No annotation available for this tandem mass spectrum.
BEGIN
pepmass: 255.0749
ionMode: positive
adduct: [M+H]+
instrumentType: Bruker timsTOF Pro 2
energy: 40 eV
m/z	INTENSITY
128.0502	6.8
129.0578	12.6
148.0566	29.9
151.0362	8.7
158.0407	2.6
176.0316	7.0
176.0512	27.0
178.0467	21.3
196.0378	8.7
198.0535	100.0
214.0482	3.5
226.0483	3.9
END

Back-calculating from [M+H]+, 255.0749 - 1.0073 yields a neutral mass of 254.0676 Da.
Even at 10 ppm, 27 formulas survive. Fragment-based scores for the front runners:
C12H9F3N2O +3.6 ppm, 100%
C5H6F4N8 +9.7 ppm, 72%
C9H10N4O5 +9.9 ppm, 64%
Scoring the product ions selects C12H9F3N2O (mass error +3.6 ppm, RDBE 8).
Formulas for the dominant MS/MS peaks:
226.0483 C11H7F3NO+, loss of CH3N
198.0535 C10H7F3N+, loss of C2H3NO
196.0378 C10H5F3N+, loss of C2H5NO
178.0467 C10H6F2N+, loss of C2H4FNO
129.0578 C9H7N+, loss of C3H3F3NO
Solution: N-methyl-4-(trifluoromethyl)quinoline-3-carboxamide (C12H9F3N2O), SMILES CNC(=O)c1cnc2ccccc2c1C(F)(F)F.
